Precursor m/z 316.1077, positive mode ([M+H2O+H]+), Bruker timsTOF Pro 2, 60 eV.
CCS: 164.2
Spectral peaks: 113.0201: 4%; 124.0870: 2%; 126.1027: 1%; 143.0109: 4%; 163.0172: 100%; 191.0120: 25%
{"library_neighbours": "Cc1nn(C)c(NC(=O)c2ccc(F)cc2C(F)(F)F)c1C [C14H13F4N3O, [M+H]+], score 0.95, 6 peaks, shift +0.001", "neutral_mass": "297.0896", "candidate_formulas": "C9H9F2N9O (+0.2 ppm), C11H15N5O3S (+1.0 ppm), C9H12FN9S (-7.3 ppm), C8H17Cl2N7O (+9.1 ppm); 37 CHNOPSFCl formulas within 10 ppm", "formula": "C11H15N5O3S", "fragments": "163.0172 C4H7N2O3S+", "smiles": "Cc1noc(C)c1S(=O)(=O)NC1CCCn2ncnc21"}
